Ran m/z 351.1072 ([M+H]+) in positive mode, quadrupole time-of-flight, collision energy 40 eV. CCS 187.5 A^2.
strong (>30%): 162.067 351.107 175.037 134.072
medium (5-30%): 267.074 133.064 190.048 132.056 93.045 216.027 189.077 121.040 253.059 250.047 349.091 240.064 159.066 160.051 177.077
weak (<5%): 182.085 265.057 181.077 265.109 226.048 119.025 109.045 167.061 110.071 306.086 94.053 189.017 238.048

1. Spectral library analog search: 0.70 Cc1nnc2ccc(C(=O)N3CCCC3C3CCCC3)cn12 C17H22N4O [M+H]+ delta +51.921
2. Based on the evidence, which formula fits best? C16H13F3N4O2
3. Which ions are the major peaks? 175.037 C8H6F3O+; 162.067 C8H8N3O+; 134.072 C7H8N3+
4. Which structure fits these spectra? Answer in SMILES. Cc1nnc2ccc(C(=O)NCc3ccc(OC(F)(F)F)cc3)cn12
5. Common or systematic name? 3-methyl-N-{[4-(trifluoromethoxy)phenyl]methyl}-[1,2,4]triazolo[4,3-a]pyridine-6-carboxamide
